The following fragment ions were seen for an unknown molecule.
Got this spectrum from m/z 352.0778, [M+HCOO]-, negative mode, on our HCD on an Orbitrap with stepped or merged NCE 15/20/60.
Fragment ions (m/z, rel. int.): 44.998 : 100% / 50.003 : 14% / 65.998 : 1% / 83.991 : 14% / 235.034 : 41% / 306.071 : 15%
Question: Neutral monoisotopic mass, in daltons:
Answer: 307.0791
Question: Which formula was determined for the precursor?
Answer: C15H15FN3O4S-
Question: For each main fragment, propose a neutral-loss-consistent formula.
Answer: 306.071 C14H13FN3O2S-, 235.034 C11H8FN2OS-, 83.991 C3H2NS-
Question: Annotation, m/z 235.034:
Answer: C11H8FN2OS-
Question: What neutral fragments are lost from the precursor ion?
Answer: CH2O2 (formic acid from the adduct) to 306.071
Question: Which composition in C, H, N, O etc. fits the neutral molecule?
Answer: C14H14FN3O2S
Question: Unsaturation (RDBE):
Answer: 9
Question: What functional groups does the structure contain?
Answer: amide, benzene ring, thiazole, aryl fluoride
Question: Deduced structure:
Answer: n1c(C(=O)NCc2ccccc2F)csc1C(=O)NCC
